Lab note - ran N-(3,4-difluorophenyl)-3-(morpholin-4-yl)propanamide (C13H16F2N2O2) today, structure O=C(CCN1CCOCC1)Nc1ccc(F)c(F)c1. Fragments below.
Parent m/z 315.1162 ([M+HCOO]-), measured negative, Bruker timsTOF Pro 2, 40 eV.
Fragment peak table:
128.0314|59% <C6H4F2N->
168.0267|3% <C8H4F2NO->
182.0420|81% <C9H6F2NO->
269.1110|100% <C13H15F2N2O2->
Ion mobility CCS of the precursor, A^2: 171.5
